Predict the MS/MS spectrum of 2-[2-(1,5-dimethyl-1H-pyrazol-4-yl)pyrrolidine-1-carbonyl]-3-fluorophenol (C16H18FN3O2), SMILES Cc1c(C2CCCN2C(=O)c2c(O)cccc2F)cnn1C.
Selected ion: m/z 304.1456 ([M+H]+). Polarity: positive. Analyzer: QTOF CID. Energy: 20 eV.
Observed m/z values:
ions = [(70.0661, 68), (97.0764, 8), (139.0197, 6), (149.1081, 41), (166.1344, 96), (208.0776, 32), (304.1462, 100)]
